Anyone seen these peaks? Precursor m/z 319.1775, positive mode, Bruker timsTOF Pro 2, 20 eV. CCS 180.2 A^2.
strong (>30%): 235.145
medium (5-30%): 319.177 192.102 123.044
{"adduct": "[M+H]+", "neutral_mass": "318.1692", "candidate_formulas": "C16H22N4O3 (+3.2 ppm), C13H26ClF3N2O (+5.2 ppm), C10H23N8O2P (+6.5 ppm); 24 CHNOPSFCl formulas within 10 ppm", "formula": "C16H22N4O3", "precursor_ion": "C16H23N4O3+", "fragments": "235.145 C13H19N2O2+, 192.102 C11H14NO2+, 123.044 C7H7O2+", "smiles": "c1(C)oc(C)cc1C(=O)NC1CCN(Cc2nnc(C)o2)CC1"}
